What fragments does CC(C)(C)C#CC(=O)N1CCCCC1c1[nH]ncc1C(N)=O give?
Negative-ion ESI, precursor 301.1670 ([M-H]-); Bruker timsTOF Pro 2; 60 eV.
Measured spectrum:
```
(65.0391,6) = C5H5-
(66.0478,12) = C5H6-
(81.0714,100) = C6H9-
(106.0540,3) = C6H6N2-
(107.0614,4) = C6H7N2-
(133.0764,10) = C8H9N2-
(134.0361,34) = C6H4N3O-
(148.0497,4) = C7H6N3O-
(149.0598,3)
(176.0810,4) = C9H10N3O-
(201.0774,8) = C10H9N4O-
```
CCS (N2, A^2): 177.1
